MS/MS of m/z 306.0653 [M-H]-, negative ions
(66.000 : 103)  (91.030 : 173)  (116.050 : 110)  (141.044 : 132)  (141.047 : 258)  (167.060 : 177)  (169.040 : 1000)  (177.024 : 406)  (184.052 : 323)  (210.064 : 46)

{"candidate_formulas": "C14H14ClN3O3 (+0.7 ppm), C12H16ClF2N3S (+1.4 ppm), C9H17ClF3N3OS (-2.3 ppm), C10H15FN3O5P (-2.5 ppm), C14H17Cl2F2N (+6.4 ppm); 60 CHNOPSFCl formulas within 10 ppm", "formula": "C14H14ClN3O3", "fragments": "184.052 C10H6N3O-; 177.024 C9H6ClN2-; 66.000 C3NO-", "smiles": "C(=O)(OC)C(C)NC(=O)c1c[nH]nc1-c1ccccc1Cl", "instrument": "Bruker timsTOF Pro 2", "collision_energy": "60 eV", "ccs": "169.4"}
